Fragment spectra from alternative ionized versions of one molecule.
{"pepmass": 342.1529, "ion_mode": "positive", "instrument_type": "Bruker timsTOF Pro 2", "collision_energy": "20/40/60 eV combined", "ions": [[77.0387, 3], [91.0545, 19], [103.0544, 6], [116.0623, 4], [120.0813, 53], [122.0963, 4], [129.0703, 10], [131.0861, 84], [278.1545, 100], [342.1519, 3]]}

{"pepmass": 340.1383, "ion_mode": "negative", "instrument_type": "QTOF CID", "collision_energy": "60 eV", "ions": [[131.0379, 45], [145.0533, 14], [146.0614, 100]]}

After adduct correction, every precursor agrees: 341.1456 from 342.1529 as [M+H]+; 341.1456 from 340.1383 as [M-H]-.
formula	C20H23NO2S
fragments	from the [M+H]+ precursor, 278.1545 C19H20NO+; 131.0861 C10H11+; 129.0703 C10H9+; 120.0813 C8H10N+; 91.0545 C7H7+
smiles	Cc1c(CS(C)=O)cccc1NC(=O)C1CCCc2ccccc21
